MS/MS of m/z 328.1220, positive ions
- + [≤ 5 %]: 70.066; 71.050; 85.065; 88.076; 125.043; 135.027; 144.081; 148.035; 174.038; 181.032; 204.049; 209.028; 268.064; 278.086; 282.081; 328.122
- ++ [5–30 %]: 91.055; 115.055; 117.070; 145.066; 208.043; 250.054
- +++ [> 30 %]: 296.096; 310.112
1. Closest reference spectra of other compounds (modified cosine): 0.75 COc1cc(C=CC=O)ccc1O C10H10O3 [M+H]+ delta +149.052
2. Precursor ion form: [M+H]+
3. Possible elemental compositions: C12H22FNO6S (-1.4 ppm), C15H21NO5S (+2.1 ppm), C17H18N3O2P (+3.2 ppm), C13H18FN5O2S (-5.5 ppm); 49 CHNOPSFCl formulas within 10 ppm
4. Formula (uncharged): C15H21NO5S
5. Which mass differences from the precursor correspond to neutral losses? H2O (water) to 310.112; CH4O (methanol) to 296.096
6. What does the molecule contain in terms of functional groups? amide, sulfone, alcohol, methoxy, benzene ring
7. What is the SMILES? COCCC(CO)NC(=O)C1Cc2cc(C)ccc2S1(=O)=O
8. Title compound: N-(1-hydroxy-4-methoxybutan-2-yl)-5-methyl-1,1-dioxo-2,3-dihydro-1lambda6-benzothiophene-2-carboxamide
9. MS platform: Bruker timsTOF Pro 2
10. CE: 20/40/60 eV combined
11. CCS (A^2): 172.5
